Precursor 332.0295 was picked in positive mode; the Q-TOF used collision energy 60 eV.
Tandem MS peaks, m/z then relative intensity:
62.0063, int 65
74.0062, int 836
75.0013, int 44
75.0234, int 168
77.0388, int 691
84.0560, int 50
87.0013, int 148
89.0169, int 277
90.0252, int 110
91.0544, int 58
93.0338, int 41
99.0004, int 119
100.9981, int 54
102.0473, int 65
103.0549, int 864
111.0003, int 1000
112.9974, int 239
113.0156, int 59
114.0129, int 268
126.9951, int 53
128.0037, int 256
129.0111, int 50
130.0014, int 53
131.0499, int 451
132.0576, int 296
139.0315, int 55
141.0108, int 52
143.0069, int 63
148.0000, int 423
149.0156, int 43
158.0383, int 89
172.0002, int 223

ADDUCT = [M+H]+
FORMULA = C12H14ClN3O2S2
RDBE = 7
GROUPS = alcohol; thioether; benzene ring; aryl chloride
SMILES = CNc1nnc(SCC(O)COc2ccc(Cl)cc2)s1
NAME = 1-(4-chlorophenoxy)-3-{[5-(methylamino)-1,3,4-thiadiazol-2-yl]sulfanyl}propan-2-ol
